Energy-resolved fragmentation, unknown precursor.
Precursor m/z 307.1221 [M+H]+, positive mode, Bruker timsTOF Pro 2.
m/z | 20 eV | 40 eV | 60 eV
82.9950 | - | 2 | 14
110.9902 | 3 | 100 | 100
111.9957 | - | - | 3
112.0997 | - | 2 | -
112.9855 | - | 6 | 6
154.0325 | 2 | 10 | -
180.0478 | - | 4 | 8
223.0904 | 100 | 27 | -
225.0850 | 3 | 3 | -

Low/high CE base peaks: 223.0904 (C11H15N2OS+) / 110.9902 (C5H3OS+).
Question: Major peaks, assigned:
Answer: 223.0904 C11H15N2OS+, 154.0325 C7H8NOS+, 110.9902 C5H3OS+, 82.9950 C4H3S+
Question: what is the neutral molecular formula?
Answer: C14H18N4O2S
Question: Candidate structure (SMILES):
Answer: Cc1nnc(C(C)N2CCN(C(=O)c3ccsc3)CC2)o1
